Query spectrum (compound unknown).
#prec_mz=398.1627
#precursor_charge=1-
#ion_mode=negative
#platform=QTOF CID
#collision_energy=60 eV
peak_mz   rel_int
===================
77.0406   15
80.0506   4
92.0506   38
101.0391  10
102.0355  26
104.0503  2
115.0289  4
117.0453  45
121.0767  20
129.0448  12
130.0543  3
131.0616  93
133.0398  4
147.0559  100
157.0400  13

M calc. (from [M-H]-): 398.1627 + 1.0073 = 399.1700 Da
Candidate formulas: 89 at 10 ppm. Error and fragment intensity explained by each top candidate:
C23H21N5O2 +1.1 ppm, 100%
C18H24F3N5S -1.2 ppm, 100%
C17H27Cl2N7 -1.3 ppm, 100%
C20H22FN5O3 -1.7 ppm, 100%
C18H22ClN9 +3.3 ppm, 100%
Fragments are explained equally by C23H21N5O2 and C17H27Cl2N7; identified formula C23H21N5O2 (+1.1 ppm, RDBE 16).
Taking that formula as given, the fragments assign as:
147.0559 C8H7N2O-, loss of C15H13N3O
131.0616 C8H7N2-, loss of C15H13N3O2
121.0767 C7H9N2-, loss of C16H11N3O2
117.0453 C7H5N2-, loss of C16H15N3O2
102.0355 C7H4N-, loss of C16H16N4O2
92.0506 C6H6N-, loss of C17H14N4O2
77.0406 C6H5-, loss of C17H15N5O2
Structural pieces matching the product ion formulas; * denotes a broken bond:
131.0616 *Cn1cc2ccccc2n1
121.0767 *Nc1ccc(C)c(N*)c1
117.0453 *n1cc2ccccc2n1
92.0506 *Nc1ccccc1
Solution: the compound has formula C23H21N5O2 and SMILES Cc1ccc(NC(=O)Nc2ccccc2)cc1NC(=O)Cn1cc2ccccc2n1.
